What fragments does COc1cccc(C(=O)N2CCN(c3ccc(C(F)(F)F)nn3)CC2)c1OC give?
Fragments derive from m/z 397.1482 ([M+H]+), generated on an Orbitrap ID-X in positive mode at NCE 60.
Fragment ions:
large (30-100%): 122.0361 / 165.0547 [C9H9O3+]
medium (5-30%): 79.0540 [C6H7+] / 95.0489 [C6H7O+] / 109.0282 / 121.0283 [C7H5O2+] / 150.0311 / 168.0418
